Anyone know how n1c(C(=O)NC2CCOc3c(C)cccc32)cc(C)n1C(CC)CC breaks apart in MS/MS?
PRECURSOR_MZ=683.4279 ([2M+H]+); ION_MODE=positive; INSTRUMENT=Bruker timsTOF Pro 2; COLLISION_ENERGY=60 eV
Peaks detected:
147.081 100
179.119 95
196.145 13
109.040 11
119.086 9
